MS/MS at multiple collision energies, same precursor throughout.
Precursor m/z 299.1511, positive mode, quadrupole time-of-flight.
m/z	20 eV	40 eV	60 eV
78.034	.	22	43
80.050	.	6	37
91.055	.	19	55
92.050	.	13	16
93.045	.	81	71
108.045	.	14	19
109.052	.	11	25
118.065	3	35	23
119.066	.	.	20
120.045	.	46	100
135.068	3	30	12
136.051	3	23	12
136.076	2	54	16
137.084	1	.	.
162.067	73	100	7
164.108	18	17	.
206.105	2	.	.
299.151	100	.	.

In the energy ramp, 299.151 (C16H19N4O2+) starts as the base peak and 120.045 (C7H6NO+) ends as it.
1. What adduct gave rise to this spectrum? [M+H]+
2. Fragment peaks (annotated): 164.108 C10H14NO+, 162.067 C8H8N3O+, 136.076 C8H10NO+, 136.051 C6H6N3O+, 120.045 C7H6NO+, 118.065 C8H8N+, 108.045 C6H6NO+, 92.050 C6H6N+
3. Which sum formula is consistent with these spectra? C16H18N4O2
4. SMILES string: CCOc1ccccc1NCCn1nc2ccccn2c1=O
